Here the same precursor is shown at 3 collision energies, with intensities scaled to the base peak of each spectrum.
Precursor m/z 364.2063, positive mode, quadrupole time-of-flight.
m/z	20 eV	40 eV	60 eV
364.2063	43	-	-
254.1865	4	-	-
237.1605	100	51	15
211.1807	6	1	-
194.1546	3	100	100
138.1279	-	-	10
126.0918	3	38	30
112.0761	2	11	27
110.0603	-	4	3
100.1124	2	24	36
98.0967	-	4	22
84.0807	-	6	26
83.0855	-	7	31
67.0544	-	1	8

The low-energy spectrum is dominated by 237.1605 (C13H21N2O2+), the high-energy spectrum by 194.1546 (C12H20NO+).
Question: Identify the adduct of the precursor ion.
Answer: [M+H]+
Question: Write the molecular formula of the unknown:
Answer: C19H29N3O2S
Question: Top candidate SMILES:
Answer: s1cccc1CCNC(=O)N1CCC(C(=O)N2CCCC(C)C2)CC1
